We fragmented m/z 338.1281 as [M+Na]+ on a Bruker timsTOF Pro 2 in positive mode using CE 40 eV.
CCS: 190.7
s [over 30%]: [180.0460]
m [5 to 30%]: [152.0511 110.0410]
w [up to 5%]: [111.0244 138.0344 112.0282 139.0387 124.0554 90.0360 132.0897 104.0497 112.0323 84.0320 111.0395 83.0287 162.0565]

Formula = C17H18FN3O2
Smiles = O=C(NC1CCOc2c(F)cccc21)c1cc2n(n1)CCCC2
